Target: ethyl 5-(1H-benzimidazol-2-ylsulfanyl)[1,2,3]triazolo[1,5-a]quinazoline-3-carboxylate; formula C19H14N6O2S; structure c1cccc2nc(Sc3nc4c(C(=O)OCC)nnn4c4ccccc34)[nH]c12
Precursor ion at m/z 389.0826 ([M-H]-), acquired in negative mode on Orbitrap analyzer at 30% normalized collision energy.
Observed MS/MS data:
strong (>30%): 275.0377 305.0482 57.9750
medium (5-30%): 149.0166 317.0844 276.0454 250.0514 161.0165 148.0089 289.0530 288.0452
